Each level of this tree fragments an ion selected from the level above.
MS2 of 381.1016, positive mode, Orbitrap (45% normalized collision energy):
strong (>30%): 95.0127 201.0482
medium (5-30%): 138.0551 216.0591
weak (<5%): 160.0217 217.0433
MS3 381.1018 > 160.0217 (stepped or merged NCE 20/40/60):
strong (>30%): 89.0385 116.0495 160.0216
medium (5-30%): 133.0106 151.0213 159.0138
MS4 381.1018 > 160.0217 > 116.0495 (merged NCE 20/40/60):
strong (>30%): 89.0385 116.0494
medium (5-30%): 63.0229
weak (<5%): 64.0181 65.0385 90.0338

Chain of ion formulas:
C19H17N4O3S+ -(C10H11N3O3)-> C9H6NS+ -(CS)-> C8H6N+
1. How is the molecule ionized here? [M+H]+
2. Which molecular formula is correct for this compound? C19H16N4O3S
3. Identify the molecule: N-(1-{3-[4-(2-METHYL-1,3-THIAZOL-4-YL)PHENYL]-1,2,4-OXADIAZOL-5-YL}ETHYL)FURAN-2-CARBOXAMIDE
4. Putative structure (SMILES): Cc1nc(-c2ccc(-c3noc(C(C)NC(=O)c4ccco4)n3)cc2)cs1
